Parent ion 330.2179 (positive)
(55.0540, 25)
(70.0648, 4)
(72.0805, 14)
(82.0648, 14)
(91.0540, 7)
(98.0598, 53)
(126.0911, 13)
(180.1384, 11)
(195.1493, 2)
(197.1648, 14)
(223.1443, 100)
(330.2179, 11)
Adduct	[M+H]+
Candidate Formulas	C19H27N3O2 (+0.9 ppm), C14H30F3N3S (-1.9 ppm), C16H28FN3O3 (-2.6 ppm), C9H28FN9OS (-4.7 ppm), C18H32ClNO2 (-4.7 ppm); 13 CHNOPSFCl formulas within 5 ppm
Formula	C19H27N3O2
Precursor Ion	C19H28N3O2+
Fragments	223.1443 C12H19N2O2+; 197.1648 C11H21N2O+; 98.0598 C5H8NO+; 72.0805 C4H10N+; 55.0540 C4H7+
Diagnostic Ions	91.0540 = benzyl/tropylium, 70.0648 = pyrrolinium (proline/pyrrolidine immonium)
Rdbe	8
Smiles	O=C(CC1CCN(C(=O)NCc2ccccc2)CC1)N1CCCC1
Instrument	Orbitrap ID-X
Collision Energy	stepped or merged NCE 20/30/60
